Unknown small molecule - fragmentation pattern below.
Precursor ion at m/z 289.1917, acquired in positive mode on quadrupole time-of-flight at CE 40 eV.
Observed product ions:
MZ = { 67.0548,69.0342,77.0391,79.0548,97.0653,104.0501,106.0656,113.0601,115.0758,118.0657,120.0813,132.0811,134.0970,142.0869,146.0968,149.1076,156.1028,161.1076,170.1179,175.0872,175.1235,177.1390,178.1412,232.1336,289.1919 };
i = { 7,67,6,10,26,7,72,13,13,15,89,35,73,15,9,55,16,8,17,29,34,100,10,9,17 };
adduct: [M+H]+
neutral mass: 288.1838
formula: C17H24N2O2
smiles: O=C(CC1CCOC1)N1CCCN(c2ccccc2)CC1
